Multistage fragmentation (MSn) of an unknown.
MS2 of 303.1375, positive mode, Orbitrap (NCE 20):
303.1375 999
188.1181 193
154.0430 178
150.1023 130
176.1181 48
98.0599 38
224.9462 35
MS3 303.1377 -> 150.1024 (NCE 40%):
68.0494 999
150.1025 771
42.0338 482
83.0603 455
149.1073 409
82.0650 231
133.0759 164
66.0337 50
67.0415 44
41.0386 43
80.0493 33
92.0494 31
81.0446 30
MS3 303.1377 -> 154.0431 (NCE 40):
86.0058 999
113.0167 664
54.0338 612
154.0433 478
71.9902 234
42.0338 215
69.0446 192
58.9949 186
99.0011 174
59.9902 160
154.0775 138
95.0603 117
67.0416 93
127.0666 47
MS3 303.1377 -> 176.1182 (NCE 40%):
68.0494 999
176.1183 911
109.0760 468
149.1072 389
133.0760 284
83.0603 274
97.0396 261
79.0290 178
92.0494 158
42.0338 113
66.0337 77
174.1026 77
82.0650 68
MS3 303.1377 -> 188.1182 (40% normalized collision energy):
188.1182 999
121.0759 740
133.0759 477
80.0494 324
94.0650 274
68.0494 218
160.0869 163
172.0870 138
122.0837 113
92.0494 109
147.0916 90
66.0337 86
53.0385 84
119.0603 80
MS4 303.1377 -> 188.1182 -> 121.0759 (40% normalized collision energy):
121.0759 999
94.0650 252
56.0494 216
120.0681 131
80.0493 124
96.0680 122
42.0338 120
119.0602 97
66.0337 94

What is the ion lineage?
C14H19N6S+ -(C6H7N3S)-> C8H12N3+
C14H19N6S+ -(C8H11N3)-> C6H8N3S+
C14H19N6S+ -(C4H5N3S)-> C10H14N3+
C14H19N6S+ -(C3H5N3S)-> C11H14N3+ -(C4H5N)-> C7H9N2+
Q: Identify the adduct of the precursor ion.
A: [M+H]+
Q: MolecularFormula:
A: C14H18N6S
Q: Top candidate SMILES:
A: c1c(C)nc(C2CC2)nc1NC1CN(c2nnc(C)s2)C1
